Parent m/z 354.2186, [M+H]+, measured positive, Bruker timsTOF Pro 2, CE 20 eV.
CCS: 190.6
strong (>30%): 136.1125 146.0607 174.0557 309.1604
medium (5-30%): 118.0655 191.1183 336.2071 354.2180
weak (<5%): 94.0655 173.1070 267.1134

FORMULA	C21H27N3O2
SMILES	CC(C)N(C(=O)CNc1ccccc1CC(=O)N(C)C)c1ccccc1
NAME	2-({2-[(dimethylcarbamoyl)methyl]phenyl}amino)-N-phenyl-N-(propan-2-yl)acetamide
